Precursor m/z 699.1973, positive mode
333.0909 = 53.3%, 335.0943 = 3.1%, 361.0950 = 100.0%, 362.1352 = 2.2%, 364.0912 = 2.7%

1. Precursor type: [2M+Na]+
2. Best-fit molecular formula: C14H18N4O4S
3. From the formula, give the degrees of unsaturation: 8
4. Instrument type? Bruker timsTOF Pro 2
5. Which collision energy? stepped 20/40/60 eV
6. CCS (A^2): 248.5
